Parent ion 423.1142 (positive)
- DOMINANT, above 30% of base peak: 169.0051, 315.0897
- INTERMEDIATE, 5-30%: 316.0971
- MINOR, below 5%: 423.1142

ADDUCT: [M+H]+
FORMULA: C20H23ClN2O4S
SMILES: CCCS(=O)(=O)N1CCCc2cc(NC(=O)c3cc(Cl)ccc3OC)ccc21
INSTRUMENT: Orbitrap ID-X
COLLISION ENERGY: 30% (normalized)
